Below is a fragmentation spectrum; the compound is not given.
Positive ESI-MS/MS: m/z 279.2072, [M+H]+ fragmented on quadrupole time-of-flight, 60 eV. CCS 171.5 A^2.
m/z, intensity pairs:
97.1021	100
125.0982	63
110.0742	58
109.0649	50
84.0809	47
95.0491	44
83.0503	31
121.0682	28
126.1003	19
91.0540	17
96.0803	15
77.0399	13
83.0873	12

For [M+H]+ the neutral molecule weighs 279.2072 - 1.0073 = 278.1999.
7 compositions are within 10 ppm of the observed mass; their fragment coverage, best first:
C16H26N2O2 +1.8 ppm, 96%
C9H23FN8O +7.3 ppm, 76%
C9H26N8S -0.7 ppm, 59%
Going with C16H26N2O2 here - most fragments fit it, +1.8 ppm off, RDBE 5.
My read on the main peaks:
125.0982 C8H13O+, loss of C8H14N2O
110.0742 C7H10O+, loss of C9H17N2O
109.0649 C7H9O+, loss of C9H18N2O
97.1021 C7H13+, loss of C9H14N2O2
96.0803 C6H10N+, loss of C10H17NO2
95.0491 C6H7O+, loss of C10H20N2O
91.0540 C7H7+, loss of C9H20N2O2
84.0809 C5H10N+, loss of C11H17NO2; tetrahydropyridinium (piperidine type)
83.0503 C5H7O+, loss of C11H20N2O
Interpreted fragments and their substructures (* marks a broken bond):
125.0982 *C(=O)C1C(C)(C)C1(C)C
97.1021 *C1C(C)(C)C1(C)C
What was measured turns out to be CC1(C)C(C(=O)NC2CCC(=O)NC23CCC3)C1(C)C, i.e. C16H26N2O2.
